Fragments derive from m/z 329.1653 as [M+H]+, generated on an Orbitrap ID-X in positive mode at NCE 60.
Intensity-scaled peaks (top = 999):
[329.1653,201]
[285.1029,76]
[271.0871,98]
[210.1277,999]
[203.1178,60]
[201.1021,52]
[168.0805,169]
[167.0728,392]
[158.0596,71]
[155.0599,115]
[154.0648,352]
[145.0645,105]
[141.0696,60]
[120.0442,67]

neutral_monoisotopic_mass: 328.1576. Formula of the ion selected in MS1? C22H21N2O+. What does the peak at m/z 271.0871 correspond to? C18H11N2O+. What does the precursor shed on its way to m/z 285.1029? C3H8. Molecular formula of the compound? C22H20N2O. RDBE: 14. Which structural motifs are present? benzene ring, pyrimidine. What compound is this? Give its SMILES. CCCCc1nc2ccccc2c(=O)n1-c1ccc2ccccc2c1.
